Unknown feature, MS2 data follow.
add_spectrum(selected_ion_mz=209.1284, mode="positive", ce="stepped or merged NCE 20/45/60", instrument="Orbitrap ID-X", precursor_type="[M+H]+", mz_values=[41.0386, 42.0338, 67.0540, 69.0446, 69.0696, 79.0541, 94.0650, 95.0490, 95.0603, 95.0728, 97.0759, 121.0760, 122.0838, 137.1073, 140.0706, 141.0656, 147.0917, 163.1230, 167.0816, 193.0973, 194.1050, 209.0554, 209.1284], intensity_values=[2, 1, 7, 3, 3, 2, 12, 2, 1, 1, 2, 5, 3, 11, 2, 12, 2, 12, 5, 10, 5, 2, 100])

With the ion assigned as [M+H]+, the free molecule has mass 209.1284 - 1.0073 = 208.1211.
5 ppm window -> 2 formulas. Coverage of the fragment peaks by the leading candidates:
C11H16N2O2 -0.3 ppm, 100%
C6H17ClN6 +3.9 ppm, 5%
m/z 163.1230 cannot arise from C6H17ClN6, but from C11H16N2O2 it is readily C10H15N2+.
C11H16N2O2 (-0.3 ppm, RDBE 5) gives the best fit to the product ions.
Fragment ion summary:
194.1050 C10H14N2O2+, loss of a methyl radical (CH3)
193.0973 C10H13N2O2+, loss of CH4
167.0816 C8H11N2O2+, loss of propene (C3H6)
163.1230 C10H15N2+, loss of formic acid (or H2O + CO) (CH2O2)
137.1073 C8H13N2+, loss of C3H4O2
122.0838 C7H10N2+, loss of C4H7O2
121.0760 C7H9N2+, loss of C4H8O2
94.0650 C6H8N+, loss of C5H9NO2
67.0540 C5H7+, loss of C6H10N2O2
Substructures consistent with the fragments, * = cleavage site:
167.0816 *c1nc2c([nH]1)CC(C(=O)O)CC2
163.1230 *C1CCc2nc(C(C)C)[nH]c2C1
Candidate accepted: CC(C)c1nc2c([nH]1)CC(C(=O)O)CC2, C11H16N2O2.
